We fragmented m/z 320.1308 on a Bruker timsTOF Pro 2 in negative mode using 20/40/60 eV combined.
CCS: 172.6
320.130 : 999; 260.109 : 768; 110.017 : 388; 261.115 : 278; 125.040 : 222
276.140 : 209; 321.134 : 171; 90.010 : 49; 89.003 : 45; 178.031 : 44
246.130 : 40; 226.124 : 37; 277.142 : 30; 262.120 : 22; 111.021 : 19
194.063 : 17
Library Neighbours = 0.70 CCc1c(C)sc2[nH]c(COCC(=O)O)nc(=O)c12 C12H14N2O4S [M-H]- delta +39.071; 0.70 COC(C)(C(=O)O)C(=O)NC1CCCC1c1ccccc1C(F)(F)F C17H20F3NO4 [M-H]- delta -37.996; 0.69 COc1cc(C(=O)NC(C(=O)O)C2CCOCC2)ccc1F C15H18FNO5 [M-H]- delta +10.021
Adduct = [M-H]-
Formula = C17H20FNO4
Neutral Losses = CO2 (carbon dioxide) to 276.140
Rdbe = 8
Smiles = COc1cc(C(=O)N2C(C(=O)O)CC3CCCCC32)ccc1F
Name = 1-(4-fluoro-3-methoxybenzoyl)-octahydro-1H-indole-2-carboxylic acid
